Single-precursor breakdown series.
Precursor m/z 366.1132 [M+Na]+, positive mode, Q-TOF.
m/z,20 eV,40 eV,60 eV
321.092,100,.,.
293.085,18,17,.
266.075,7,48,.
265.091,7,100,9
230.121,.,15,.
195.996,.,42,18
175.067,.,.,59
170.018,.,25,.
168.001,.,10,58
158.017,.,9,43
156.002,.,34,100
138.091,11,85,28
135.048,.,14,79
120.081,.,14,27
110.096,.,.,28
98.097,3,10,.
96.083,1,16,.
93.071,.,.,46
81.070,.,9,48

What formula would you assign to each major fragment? 321.092 C18H18NaO2S+, 293.085 C16H16NNaOS+, 195.996 C10H5NaOS+, 158.017 C8H7NaS+, 120.081 C8H10N+, 110.096 C7H12N+, 98.097 C6H12N+, 96.083 C6H10N+. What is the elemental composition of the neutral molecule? C19H21NO3S. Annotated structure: Cc1ccc(C2CCCN2C(=O)CCc2ccc(C(=O)O)cc2)s1.
